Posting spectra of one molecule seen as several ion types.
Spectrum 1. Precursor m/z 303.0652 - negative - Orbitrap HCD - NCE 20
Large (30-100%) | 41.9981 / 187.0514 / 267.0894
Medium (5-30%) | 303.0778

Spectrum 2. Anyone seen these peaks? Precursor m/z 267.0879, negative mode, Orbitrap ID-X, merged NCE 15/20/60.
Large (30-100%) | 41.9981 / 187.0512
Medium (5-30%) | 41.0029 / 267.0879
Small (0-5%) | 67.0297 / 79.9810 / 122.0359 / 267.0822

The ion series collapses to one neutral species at 268.0958 from 303.0652 as [M+Cl]-; 268.0952 from 267.0879 as [M-H]-.
Formula	C14H12N4O2
Fragments	from the [M+Cl]- precursor, 267.0894 C14H11N4O2-, 187.0514 C10H7N2O2-, 41.9981 CNO-
Smiles	C(=O)(NCc1cnc[nH]1)c1cc(-c2ccccc2)no1
